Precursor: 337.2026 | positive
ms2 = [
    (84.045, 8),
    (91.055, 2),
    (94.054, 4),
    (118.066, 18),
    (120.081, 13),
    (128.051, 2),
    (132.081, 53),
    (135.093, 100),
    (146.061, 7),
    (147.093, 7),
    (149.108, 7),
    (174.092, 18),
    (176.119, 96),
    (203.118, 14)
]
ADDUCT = [M+H]+
NEUTRAL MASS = 336.1950
FORMULA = C20H24N4O
RDBE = 11
SMILES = O=C(CCN1CCc2c(ncn2C2CC2)C1)N1CCc2ccccc21
INSTRUMENT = Bruker timsTOF Pro 2
COLLISION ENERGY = 40 eV
CCS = 187.8
